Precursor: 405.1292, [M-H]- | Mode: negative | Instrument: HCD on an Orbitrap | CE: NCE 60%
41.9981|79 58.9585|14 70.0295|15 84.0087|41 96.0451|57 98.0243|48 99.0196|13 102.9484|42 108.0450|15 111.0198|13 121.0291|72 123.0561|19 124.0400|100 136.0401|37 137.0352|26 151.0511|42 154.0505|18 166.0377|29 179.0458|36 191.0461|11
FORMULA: C19H22N2O8
CLASS: Benzenoids > Benzene and substituted derivatives > Benzoic acids and derivatives
GROUPS: ester, lactam, alcohol, benzene ring, piperazine
NAME: Bicyclomycin benzoate
SMILES: C1COC2(C(O)C(C)(O)COC(=O)c3ccccc3)NC(=O)C(O)(NC2=O)C1=C
